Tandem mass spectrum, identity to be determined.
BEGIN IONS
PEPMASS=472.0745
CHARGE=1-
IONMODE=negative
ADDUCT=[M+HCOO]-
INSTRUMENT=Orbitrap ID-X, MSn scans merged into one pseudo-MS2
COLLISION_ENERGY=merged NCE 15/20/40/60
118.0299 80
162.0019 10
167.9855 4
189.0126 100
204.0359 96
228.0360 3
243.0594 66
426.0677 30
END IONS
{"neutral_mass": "427.0757", "precursor_ion": "C22H19ClN3O5S-", "neutral_losses": "CH2O2 (formic acid from the adduct) to 426.0677", "formula": "C21H18ClN3O3S", "rdbe": "14", "groups": "amide; methoxy; benzene ring; imidazole; thiazole; aryl chloride", "smiles": "COc1ccc(-c2cn3c(CC(=O)Nc4ccc(OC)c(Cl)c4)csc3n2)cc1"}
